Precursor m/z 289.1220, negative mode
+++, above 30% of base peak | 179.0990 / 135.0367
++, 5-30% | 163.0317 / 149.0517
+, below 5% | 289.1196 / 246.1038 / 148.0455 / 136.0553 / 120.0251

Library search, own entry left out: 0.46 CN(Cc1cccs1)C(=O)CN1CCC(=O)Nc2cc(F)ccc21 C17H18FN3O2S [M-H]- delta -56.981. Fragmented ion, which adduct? [M-H]-. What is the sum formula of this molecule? C13H15FN6O. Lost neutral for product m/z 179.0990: C3H2N4O. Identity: 1-(7-fluoro-5-methyl-2,3,4,5-tetrahydro-1H-1,5-benzodiazepin-1-yl)-2-(1H-1,2,3,4-tetrazol-1-yl)ethan-1-one. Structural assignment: CN1CCCN(C(=O)Cn2cnnn2)c2ccc(F)cc21. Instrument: Bruker timsTOF Pro 2. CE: stepped 20/40/60 eV. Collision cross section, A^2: 167.1.
